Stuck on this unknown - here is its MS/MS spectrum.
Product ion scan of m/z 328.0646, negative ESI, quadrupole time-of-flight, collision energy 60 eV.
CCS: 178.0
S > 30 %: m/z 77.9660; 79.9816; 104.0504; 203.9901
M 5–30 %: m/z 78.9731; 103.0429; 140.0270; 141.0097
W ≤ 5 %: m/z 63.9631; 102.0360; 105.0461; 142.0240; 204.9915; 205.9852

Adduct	[M-H]-
Formula	C12H16ClN5O2S
Smiles	Cc1ccc(S(=O)(=O)NCc2nnc(N(C)C)[nH]2)cc1Cl
